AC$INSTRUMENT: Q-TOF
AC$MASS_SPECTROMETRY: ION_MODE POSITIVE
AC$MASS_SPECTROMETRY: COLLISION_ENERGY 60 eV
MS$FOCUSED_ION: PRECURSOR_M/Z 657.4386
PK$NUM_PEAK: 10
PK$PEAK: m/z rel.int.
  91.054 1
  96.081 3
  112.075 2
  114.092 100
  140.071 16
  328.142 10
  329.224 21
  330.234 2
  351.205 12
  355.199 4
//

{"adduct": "[2M+H]+", "formula": "C20H28N2O2", "precursor_ion": "C40H57N4O4+", "fragments": "329.224 C20H29N2O2+, 140.071 C7H10NO2+, 114.092 C6H12NO+", "rdbe": "8", "smiles": "O=C(NCC1CCCCC1c1ccccc1)N1CC2COCC2C1"}
